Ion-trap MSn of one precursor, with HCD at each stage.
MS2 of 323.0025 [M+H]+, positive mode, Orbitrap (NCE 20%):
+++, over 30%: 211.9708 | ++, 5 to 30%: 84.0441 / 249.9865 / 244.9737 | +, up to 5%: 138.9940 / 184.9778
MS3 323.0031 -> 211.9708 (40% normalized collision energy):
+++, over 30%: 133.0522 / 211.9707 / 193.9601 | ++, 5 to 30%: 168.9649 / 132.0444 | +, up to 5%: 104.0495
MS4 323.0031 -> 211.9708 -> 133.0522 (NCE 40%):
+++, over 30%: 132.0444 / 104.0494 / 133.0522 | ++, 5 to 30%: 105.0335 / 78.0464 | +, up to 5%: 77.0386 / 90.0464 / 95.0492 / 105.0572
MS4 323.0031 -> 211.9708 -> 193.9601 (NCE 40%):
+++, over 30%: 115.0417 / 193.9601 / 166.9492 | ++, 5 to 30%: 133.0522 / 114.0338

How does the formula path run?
C13H12BrN2O3+ -(C5H5NO2)-> C8H7BrNO+ -(Br)-> C8H7NO+
C13H12BrN2O3+ -(C5H5NO2)-> C8H7BrNO+ -(H2O)-> C8H5BrN+
{"formula": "C13H11BrN2O3", "smiles": "c1(Br)cccc2c1CN(C1CCC(=O)NC1=O)C2=O"}
